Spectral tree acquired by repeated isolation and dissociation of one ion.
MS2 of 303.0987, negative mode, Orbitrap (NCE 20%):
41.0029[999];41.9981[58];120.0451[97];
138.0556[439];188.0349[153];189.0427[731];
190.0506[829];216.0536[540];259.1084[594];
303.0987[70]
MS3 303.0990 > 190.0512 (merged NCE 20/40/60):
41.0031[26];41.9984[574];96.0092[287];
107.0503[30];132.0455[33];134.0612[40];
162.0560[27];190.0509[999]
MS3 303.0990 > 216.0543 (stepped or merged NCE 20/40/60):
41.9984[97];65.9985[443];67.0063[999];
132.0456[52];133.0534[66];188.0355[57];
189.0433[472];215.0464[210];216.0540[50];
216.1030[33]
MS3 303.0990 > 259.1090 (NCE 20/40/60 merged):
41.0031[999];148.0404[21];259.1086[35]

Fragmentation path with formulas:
C15H15N2O5- -(C5H7NO2)-> C10H8NO3-
C15H15N2O5- -(C4H7O2)-> C11H8N2O3-
C15H15N2O5- -(CO2)-> C14H15N2O3-
- Precursor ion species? [M-H]-
- Write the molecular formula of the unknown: C15H16N2O5
- Any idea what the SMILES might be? c1cc2c(o1)CCN(C(=O)c1cc(C(C)C)no1)C2C(=O)O
